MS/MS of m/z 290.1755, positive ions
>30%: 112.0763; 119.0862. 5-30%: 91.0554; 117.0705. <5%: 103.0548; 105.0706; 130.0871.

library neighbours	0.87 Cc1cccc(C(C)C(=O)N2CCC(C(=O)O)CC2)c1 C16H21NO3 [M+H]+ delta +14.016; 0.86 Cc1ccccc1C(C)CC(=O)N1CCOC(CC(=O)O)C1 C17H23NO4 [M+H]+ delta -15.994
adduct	[M+H]+
neutral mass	289.1678
candidate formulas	C17H23NO3 (+1.5 ppm), C14H24FNO4 (-2.5 ppm), C10H20FN7O2 (+6.8 ppm); 11 CHNOPSFCl formulas within 10 ppm
formula	C17H23NO3
precursor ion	C17H24NO3+
rdbe	7
smiles	Cc1ccccc1C(C)CC(=O)NC1CCC(C(=O)O)C1
instrument	Bruker timsTOF Pro 2
collision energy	40 eV
ccs	169.7
